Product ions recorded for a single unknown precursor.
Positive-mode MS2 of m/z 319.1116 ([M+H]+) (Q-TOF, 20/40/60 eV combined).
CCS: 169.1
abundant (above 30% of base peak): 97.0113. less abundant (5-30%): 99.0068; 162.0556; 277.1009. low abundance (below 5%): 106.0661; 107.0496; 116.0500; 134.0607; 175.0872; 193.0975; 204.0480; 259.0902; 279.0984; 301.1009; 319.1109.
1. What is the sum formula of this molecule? C16H18N2O3S
2. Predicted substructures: amide; benzene ring; thiophene
3. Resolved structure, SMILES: CC(=O)Nc1ccccc1OCC(=O)N(C)Cc1cccs1
